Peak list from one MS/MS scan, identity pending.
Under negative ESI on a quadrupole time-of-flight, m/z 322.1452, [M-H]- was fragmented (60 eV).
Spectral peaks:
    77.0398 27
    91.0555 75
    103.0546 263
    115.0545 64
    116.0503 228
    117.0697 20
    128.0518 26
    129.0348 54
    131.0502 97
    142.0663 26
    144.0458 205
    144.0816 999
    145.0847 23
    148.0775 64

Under [M-H]-, neutral M equals 322.1452 + 1.0073 = 323.1525 Da.
Accurate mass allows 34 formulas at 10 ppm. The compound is C20H21NO3 (+1.0 ppm, 11 rings plus double bonds).
Given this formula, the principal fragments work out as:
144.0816 C10H10N-, loss of C10H10O3
144.0458 C9H6NO-, loss of C11H14O2
131.0502 C9H7O-, loss of C11H13NO2
116.0503 C8H6N-, loss of C12H14O3
103.0546 C8H7-, loss of C12H13NO3
Give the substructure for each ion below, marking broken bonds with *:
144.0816 *N1Cc2ccccc2C1CC
144.0458 *C(=O)N1Cc2ccccc2C1*
116.0503 *C1c2ccccc2CN1*
103.0546 *CCc1ccccc1*
Final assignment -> 2-[3-(1-ethyl-2,3-dihydro-1H-isoindol-2-yl)-3-oxopropyl]benzoic acid, C20H21NO3, CCC1c2ccccc2CN1C(=O)CCc1ccccc1C(=O)O
